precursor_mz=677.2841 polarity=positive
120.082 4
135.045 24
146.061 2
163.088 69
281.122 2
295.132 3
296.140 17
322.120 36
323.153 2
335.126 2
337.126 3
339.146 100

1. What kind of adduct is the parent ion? [2M+H]+
2. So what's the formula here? C18H18N4O3
3. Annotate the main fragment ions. 339.146 C18H19N4O3+; 322.120 C18H16N3O3+; 296.140 C17H18N3O2+; 163.088 C9H11N2O+; 120.082 C8H10N+
4. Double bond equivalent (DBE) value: 12
5. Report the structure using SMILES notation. COc1ccc(-c2nc(CNc3ccc(C(N)=O)c(C)c3)no2)cc1
6. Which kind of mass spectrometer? Bruker timsTOF Pro 2
7. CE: 20/40/60 eV combined
8. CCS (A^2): 258.3
